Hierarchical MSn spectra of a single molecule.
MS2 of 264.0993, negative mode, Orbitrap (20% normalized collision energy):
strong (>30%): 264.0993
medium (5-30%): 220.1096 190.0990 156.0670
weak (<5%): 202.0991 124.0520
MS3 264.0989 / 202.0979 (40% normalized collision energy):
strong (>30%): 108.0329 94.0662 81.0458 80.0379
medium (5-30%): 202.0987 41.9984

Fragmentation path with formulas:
C12H14N3O4-, minus CH2O3 gives C11H12N3O-
Precursor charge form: [M-H]-
State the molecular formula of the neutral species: C12H15N3O4
SMILES: Cc1nc(C(=O)N2CC3COCC3(C(=O)O)C2)c[nH]1
